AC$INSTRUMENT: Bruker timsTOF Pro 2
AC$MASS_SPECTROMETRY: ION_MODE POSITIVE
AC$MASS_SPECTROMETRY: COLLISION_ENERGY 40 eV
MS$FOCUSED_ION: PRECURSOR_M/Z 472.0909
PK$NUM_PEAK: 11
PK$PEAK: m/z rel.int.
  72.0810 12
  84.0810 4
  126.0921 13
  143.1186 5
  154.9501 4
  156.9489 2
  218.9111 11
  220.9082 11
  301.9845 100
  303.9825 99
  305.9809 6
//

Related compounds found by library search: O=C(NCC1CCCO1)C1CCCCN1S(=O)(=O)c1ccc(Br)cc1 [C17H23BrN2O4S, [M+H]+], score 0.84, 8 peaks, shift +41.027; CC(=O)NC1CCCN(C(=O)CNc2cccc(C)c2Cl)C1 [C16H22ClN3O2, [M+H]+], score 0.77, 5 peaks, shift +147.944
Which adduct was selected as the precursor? [M+H]+
Formula: C19H26BrN3O4S
Give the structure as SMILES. O=C(NCCC(=O)N1CCCC1)C1CCCCN1S(=O)(=O)c1ccc(Br)cc1
